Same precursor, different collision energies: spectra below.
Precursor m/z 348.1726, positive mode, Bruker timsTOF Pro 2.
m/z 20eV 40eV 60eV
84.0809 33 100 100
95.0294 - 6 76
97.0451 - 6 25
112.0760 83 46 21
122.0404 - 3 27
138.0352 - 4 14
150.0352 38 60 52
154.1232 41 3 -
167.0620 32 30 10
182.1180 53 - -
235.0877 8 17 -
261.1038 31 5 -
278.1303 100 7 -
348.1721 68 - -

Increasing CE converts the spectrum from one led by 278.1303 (C14H17FN3O2+) to one led by 84.0809 (C5H10N+).
Adduct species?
[M+H]+
State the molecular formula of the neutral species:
C18H22FN3O3
Top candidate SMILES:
CCCC(=O)N1CCCC(c2nc(COc3cccc(F)c3)no2)C1
